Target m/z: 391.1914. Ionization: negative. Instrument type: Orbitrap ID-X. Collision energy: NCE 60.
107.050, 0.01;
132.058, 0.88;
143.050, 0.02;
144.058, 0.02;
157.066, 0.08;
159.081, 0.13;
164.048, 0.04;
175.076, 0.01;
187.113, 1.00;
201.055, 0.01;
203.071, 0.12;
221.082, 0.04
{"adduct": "[M-H]-", "formula": "C25H28O4", "precursor_ion": "C25H27O4-", "groups": "ketone, phenol, benzene ring, prenyl", "name": "Glabrol", "smiles": "CC(C)=CCc1cc(C2CC(=O)c3ccc(O)c(CC=C(C)C)c3O2)ccc1O", "main_genus": "Glycyrrhiza"}
